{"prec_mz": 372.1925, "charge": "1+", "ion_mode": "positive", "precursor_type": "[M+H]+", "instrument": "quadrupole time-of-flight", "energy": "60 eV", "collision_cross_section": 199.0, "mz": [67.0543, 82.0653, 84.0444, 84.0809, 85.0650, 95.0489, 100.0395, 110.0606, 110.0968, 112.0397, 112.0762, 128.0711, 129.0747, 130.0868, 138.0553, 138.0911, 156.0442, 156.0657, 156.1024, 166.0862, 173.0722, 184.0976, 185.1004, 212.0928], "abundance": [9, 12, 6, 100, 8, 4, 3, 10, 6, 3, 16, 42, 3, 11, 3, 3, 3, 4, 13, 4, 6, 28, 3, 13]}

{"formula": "C20H25N3O4", "smiles": "CC(C)c1ccc(-c2noc(CCC(=O)N3CCC(C)(C(=O)O)C3)n2)cc1"}
